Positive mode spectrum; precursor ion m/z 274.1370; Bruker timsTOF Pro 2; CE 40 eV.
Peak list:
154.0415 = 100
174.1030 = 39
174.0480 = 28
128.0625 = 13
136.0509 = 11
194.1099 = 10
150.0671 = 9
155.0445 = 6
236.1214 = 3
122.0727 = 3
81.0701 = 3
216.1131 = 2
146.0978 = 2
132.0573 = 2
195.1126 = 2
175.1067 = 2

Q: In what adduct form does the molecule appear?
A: [M+H]+
Q: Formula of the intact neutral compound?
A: C12H17F2N3O2
Q: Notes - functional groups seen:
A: amide, alcohol, pyrazole
Q: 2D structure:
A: Cc1[nH]nc(C(F)F)c1NC(=O)CC1(O)CCCC1
